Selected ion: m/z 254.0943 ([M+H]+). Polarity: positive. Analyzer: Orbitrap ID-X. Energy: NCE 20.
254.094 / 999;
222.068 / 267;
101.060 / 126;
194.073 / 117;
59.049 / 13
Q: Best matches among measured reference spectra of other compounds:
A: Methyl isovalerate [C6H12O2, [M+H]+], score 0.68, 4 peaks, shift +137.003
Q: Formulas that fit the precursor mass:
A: C13H16ClNO2 (+0.3 ppm), C8H13F2N3O4 (-1.5 ppm), C6H16ClN7S (-2.4 ppm), C9H14F3N3S (+3.8 ppm), C10H17ClFNO3 (-4.3 ppm); 10 CHNOPSFCl formulas within 5 ppm
Q: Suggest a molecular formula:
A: C13H16ClNO2
Q: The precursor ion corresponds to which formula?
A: C13H17ClNO2+
Q: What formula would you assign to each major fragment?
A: 222.068 C12H13ClNO+, 194.073 C11H13ClN+, 101.060 C5H9O2+
Q: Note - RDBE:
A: 6
Q: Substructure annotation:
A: ester; methoxy; secondary amine; benzene ring; piperidine; aryl chloride
Q: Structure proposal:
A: COC(=O)C1CCNCC1c1ccc(Cl)cc1
